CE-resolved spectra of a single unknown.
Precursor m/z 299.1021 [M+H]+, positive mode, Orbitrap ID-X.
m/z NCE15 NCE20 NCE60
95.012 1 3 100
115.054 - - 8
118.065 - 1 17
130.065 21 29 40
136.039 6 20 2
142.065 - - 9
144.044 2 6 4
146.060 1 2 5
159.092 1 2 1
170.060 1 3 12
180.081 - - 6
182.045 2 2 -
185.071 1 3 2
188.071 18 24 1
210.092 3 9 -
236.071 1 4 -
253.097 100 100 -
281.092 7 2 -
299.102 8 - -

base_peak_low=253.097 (C15H13N2O2+); base_peak_high=95.012 (C5H3O2+)
{"fragments": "253.097 C15H13N2O2+; 188.071 C11H10NO2+; 170.060 C11H8NO+; 136.039 C7H6NO2+; 130.065 C9H8N+; 118.065 C8H8N+; 95.012 C5H3O2+", "formula": "C16H14N2O4", "class": "Organic acids and derivatives > Carboxylic acids and derivatives > Amino acids, peptides, and analogues", "smiles": "O=C(NC(Cc1c[nH]c2ccccc12)C(=O)O)c1ccco1"}
